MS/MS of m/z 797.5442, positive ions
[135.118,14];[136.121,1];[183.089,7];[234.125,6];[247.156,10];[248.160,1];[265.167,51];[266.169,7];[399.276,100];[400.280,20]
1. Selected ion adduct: [2M+H]+
2. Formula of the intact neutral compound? C23H34N4O2
3. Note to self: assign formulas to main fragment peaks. 399.276 C23H35N4O2+, 265.167 C13H21N4O2+, 135.118 C10H15+
4. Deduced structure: CN(C(=O)c1cnn(CC(=O)NC2CCCCC2)c1)C1C2CC3CC(C2)CC1C3
5. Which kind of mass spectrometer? Bruker timsTOF Pro 2
6. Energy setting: 60 eV
7. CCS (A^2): 290.2
